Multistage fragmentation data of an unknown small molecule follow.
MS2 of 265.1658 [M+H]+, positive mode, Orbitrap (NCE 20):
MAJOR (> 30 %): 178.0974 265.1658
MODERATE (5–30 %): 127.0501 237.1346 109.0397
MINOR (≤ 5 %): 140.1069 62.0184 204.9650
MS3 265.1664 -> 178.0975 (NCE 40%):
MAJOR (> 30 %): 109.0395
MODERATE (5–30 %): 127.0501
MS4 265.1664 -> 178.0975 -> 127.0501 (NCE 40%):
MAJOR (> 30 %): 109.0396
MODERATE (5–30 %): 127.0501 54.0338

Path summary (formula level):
C13H21N4O2+ -(C4H9NO)-> C9H12N3O+
What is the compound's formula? C13H20N4O2. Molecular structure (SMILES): O=C(c1ccn(C)n1)N1CCC(N2CCOCC2)C1.
